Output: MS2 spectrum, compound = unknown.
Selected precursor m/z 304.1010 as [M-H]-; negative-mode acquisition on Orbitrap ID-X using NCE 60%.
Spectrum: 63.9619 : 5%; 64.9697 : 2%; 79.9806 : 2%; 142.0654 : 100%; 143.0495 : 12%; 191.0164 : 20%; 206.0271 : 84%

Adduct [M-H]- -> M = 304.1010 + 1.0073 = 305.1083 Da
At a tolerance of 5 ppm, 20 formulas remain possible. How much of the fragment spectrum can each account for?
C16H19NO3S -0.9 ppm, 100%
C7H21FN5O3PS -1.3 ppm, 100%
C14H13F2N5O -1.8 ppm, 96%
C10H20N5O2PS +2.4 ppm, 100%
C9H16FN7O2S +4.1 ppm, 100%
Equal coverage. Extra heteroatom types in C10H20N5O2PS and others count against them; C16H19NO3S stands (-0.9 ppm, RDBE 8).
Explained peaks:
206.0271 C10H8NO2S-, loss of C6H10O
191.0164 C10H7O2S-, loss of C6H11NO
63.9619 O2S-, loss of C16H18NO
Proposed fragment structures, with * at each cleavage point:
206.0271 *NS(=O)(=O)c1ccc2ccccc2c1
191.0164 *S(=O)(=O)c1ccc2ccccc2c1
Confirmed: OC1(CNS(=O)(=O)c2ccc3ccccc3c2)CCCC1 (C16H19NO3S).
